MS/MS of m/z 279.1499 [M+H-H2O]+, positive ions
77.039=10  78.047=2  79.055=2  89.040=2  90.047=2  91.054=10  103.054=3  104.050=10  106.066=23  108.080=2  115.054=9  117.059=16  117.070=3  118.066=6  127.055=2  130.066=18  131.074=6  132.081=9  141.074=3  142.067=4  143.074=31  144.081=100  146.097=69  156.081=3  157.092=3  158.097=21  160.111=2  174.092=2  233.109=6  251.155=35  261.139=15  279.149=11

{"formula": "C18H20N2O2", "precursor_ion": "C18H19N2O+", "neutral_losses": "CO (carbon monoxide) to 251.155", "rdbe": "10", "name": "3-{[3-(hydroxymethyl)phenyl]amino}-1-phenylpiperidin-2-one", "smiles": "O=C1C(Nc2cccc(CO)c2)CCCN1c1ccccc1", "instrument": "Bruker timsTOF Pro 2", "collision_energy": "20/40/60 eV combined", "ccs": "161.7"}
